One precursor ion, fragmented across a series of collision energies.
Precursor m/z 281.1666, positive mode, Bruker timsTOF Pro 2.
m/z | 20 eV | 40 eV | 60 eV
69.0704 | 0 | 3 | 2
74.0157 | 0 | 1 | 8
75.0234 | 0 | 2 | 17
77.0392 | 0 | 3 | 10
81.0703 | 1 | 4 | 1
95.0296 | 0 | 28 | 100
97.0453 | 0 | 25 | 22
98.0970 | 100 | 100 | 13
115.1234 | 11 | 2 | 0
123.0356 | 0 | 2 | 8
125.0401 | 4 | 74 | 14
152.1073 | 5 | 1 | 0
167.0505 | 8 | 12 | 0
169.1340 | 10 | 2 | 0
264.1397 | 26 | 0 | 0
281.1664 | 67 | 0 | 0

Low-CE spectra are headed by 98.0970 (C6H12N+); high-CE spectra are headed by 95.0296 (C6H4F+).
Anyone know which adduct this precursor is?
[M+H]+
Assigned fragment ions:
264.1397 C15H19FNO2+, 169.1340 C9H17N2O+, 167.0505 C9H8FO2+, 125.0401 C7H6FO+, 115.1234 C6H15N2+, 98.0970 C6H12N+, 97.0453 C6H6F+, 95.0296 C6H4F+
Molecular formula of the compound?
C15H21FN2O2
So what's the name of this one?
1-(4-amino-2-methylpiperidin-1-yl)-3-(4-fluorophenoxy)propan-1-one
Assigned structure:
C1CC(N)CC(C)N1C(=O)CCOc1ccc(F)cc1
